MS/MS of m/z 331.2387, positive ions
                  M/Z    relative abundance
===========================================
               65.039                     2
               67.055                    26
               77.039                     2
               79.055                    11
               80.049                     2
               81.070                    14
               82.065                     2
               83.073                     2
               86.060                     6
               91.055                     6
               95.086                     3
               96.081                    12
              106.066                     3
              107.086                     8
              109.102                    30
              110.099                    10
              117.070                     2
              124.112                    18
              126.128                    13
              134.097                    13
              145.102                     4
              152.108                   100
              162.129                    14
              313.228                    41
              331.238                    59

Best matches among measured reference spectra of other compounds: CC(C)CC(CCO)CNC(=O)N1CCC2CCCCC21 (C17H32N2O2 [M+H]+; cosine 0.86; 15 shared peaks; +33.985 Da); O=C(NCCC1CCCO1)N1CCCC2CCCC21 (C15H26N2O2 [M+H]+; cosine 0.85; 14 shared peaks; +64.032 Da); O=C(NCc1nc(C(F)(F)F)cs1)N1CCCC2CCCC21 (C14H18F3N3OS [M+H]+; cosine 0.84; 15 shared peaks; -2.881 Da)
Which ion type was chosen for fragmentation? [M+H]+
Formula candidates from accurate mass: C20H30N2O2 (+2.1 ppm), C19H35ClO2 (-3.4 ppm), C15H30F4N2O (+6.0 ppm); 13 CHNOPSFCl formulas within 10 ppm
Molecular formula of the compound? C20H30N2O2
Determine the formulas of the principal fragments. 313.228 C20H29N2O+, 152.108 C9H14NO+, 124.112 C8H14N+, 109.102 C8H13+, 67.055 C5H7+
Deduced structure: CC(O)CC(CNC(=O)N1CCCC1C1CCC1)c1ccccc1
Instrument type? Bruker timsTOF Pro 2
Energy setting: 20/40/60 eV combined
Collision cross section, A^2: 180.5
